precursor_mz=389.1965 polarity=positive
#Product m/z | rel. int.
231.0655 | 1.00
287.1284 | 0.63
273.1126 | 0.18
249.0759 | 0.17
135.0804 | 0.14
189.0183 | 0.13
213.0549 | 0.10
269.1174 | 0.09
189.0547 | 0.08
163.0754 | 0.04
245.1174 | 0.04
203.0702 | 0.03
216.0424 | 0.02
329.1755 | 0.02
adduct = [M+H]+
formula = C22H28O6
class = Organoheterocyclic compounds > Benzopyrans > 1-benzopyrans
name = Calolongic acid
smiles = C(=O)(O)CC(CCC)c1c(O)c2c(c3c1OC(C)(C)C=C3)OC(C)C(C)C2=O
instrument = Orbitrap ID-X
collision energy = 60% (normalized)
